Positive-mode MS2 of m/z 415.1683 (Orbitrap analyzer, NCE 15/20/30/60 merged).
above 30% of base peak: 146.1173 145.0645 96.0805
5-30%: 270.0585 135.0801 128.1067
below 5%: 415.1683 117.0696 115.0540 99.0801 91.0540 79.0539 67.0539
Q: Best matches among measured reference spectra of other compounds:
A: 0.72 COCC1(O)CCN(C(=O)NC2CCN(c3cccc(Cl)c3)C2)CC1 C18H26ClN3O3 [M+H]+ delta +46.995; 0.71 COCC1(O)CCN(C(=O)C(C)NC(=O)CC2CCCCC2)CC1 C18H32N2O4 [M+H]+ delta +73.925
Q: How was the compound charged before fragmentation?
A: [M+H]+
Q: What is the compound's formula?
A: C22H26N2O4S
Q: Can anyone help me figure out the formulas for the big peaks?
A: 146.1173 C7H16NO2+; 145.0645 C10H9O+; 96.0805 C6H10N+
Q: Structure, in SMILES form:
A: c1cc(C(=O)Nc2sccc2C(=O)N2CCC(O)(COC)CC2)cc2c1CCC2
